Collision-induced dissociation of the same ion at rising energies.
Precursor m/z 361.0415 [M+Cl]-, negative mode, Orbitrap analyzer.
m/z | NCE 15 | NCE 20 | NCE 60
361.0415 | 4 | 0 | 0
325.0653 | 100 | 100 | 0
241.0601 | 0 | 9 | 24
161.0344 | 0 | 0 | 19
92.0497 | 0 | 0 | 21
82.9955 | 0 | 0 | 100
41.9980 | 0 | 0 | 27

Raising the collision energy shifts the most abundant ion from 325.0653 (C17H13N2O3S-) to 82.9955 (C4H3S-).
Question: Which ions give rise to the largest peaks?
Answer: 325.0653 C17H13N2O3S-, 82.9955 C4H3S-, 41.9980 CNO-
Question: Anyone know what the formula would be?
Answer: C17H14N2O3S
Question: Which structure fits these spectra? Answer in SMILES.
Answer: O=C(NCc1ccco1)c1cccc(NC(=O)c2cccs2)c1
